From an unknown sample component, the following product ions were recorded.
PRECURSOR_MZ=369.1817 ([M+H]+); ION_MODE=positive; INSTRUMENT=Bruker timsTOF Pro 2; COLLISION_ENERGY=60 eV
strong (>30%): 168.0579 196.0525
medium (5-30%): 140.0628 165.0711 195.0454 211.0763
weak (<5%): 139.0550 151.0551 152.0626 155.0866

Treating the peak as [M+H]+ leaves a neutral of 369.1817 - 1.0073 = 368.1744 Da.
Neutral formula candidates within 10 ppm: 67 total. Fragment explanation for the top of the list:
C21H24N2O4 +2.2 ppm, 100%
C19H21FN6O -4.5 ppm, 93%
C21H24F4O -5.2 ppm, 92%
Under C21H24N2O4, m/z 195.0454 reads as C13H7O2+; under C19H21FN6O it has no valid formula.
Formula C21H24N2O4 matches the most product ion signal (+2.2 ppm, 11 rings plus double bonds).
Peak-by-peak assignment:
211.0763 C14H11O2+, loss of C7H14N2O2
196.0525 C13H8O2+, loss of C8H17N2O2
195.0454 C13H7O2+, loss of C8H18N2O2
168.0579 C12H8O+, loss of C9H17N2O3
165.0711 C13H9+, loss of C8H16N2O4
152.0626 C12H8+, loss of C9H17N2O4
151.0551 C12H7+, loss of C9H18N2O4
140.0628 C11H8+, loss of C10H17N2O4
139.0550 C11H7+, loss of C10H18N2O4
Fragments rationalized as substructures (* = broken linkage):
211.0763 *C(=O)c1ccccc1-c1ccccc1OC
196.0525 *Oc1ccccc1-c1ccccc1C(*)=O
195.0454 *Oc1ccccc1-c1ccccc1C(*)=O
168.0579 *Oc1ccccc1-c1ccccc1*
Hence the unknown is CNC(=O)CC1CN(C(=O)c2ccccc2-c2ccccc2OC)CC1O, corresponding to C21H24N2O4.
